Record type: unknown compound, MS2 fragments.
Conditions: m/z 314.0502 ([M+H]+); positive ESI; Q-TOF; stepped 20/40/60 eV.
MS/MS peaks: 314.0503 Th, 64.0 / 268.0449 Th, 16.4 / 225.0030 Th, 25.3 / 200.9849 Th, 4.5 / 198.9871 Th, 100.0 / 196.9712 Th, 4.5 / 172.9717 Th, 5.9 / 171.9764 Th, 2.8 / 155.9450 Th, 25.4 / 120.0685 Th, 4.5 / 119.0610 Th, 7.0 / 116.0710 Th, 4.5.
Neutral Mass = 313.0426
Formula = C12H16BrN3O2
Smiles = CC(C(=O)O)N1CCN(c2ccc(Br)cn2)CC1
Name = 2-[4-(5-bromopyridin-2-yl)piperazin-1-yl]propanoic acid
